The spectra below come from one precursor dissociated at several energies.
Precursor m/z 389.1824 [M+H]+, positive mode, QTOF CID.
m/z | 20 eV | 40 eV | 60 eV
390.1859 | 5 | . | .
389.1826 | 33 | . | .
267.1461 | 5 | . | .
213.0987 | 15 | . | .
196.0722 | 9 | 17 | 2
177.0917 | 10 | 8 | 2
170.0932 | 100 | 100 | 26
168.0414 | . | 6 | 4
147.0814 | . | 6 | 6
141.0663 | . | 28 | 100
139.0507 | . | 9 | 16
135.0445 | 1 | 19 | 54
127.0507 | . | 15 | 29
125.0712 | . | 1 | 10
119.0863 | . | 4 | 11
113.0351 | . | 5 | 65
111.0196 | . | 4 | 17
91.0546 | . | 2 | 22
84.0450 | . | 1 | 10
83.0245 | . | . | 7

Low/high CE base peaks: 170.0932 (C7H12N3O2+) / 141.0663 (C6H9N2O2+).
{"fragments": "213.0987 C8H13N4O3+, 196.0722 C8H10N3O3+, 177.0917 C11H13O2+, 170.0932 C7H12N3O2+, 141.0663 C6H9N2O2+, 139.0507 C6H7N2O2+, 127.0507 C5H7N2O2+, 125.0712 C6H9N2O+", "formula": "C19H24N4O5", "smiles": "c1cc2c(cc1C(C)(C)CNC(=O)N1CCC3(C1)NC(=O)N(C)C3=O)OCO2"}
